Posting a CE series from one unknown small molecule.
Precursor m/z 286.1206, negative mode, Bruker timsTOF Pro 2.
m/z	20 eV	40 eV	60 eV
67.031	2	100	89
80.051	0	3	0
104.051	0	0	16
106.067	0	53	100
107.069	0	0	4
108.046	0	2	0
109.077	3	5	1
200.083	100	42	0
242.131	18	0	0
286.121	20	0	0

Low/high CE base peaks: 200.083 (C11H10N3O-) / 106.067 (C7H8N-).
Adduct	[M-H]-
Fragments	242.131 C14H16N3O-, 200.083 C11H10N3O-, 106.067 C7H8N-, 104.051 C7H6N-, 67.031 C3H3N2-
Formula	C15H17N3O3
Smiles	n1cc(C(=O)Nc2ccc(C)c(C(=O)O)c2)cn1C(C)C
